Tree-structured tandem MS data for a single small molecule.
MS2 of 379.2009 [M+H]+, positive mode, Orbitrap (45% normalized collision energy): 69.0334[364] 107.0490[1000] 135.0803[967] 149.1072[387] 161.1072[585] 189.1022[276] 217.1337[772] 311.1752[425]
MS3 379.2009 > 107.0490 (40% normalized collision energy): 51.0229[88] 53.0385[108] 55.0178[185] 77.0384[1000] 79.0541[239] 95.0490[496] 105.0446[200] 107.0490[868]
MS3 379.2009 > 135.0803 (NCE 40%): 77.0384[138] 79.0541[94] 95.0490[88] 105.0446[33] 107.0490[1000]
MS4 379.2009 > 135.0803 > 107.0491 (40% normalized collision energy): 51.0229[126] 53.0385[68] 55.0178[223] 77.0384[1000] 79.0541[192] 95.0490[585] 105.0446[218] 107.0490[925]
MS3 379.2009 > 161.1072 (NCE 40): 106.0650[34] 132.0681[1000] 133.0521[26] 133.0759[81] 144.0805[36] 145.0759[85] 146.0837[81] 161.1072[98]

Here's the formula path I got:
C23H27N2O3+ -(C16H20N2O2)-> C7H7O+
C23H27N2O3+ -(C14H16N2O2)-> C9H11O+ -(C2H4)-> C7H7O+
C23H27N2O3+ -(C13H14O3)-> C10H13N2+
1. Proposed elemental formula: C23H26N2O3
2. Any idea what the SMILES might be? CCOc1ccc(CC(=O)Nc2ccc3c(c2)CCCN3C(=O)C2CC2)cc1
